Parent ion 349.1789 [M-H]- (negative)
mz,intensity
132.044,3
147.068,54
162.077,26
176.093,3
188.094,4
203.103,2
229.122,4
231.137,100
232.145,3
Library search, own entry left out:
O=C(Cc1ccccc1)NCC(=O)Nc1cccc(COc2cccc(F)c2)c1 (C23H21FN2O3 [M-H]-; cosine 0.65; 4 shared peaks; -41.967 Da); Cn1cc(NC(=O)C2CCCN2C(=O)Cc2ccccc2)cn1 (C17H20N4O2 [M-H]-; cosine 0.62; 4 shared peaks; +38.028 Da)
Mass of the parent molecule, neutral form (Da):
350.1855
Assigned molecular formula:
C19H22N6O
Enter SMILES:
N(c1ccc2nnc(CC)n2n1)C1CCN(C(=O)Cc2ccccc2)C1
Instrument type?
Bruker timsTOF Pro 2
Collision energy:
40 eV
Collision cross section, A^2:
187.9
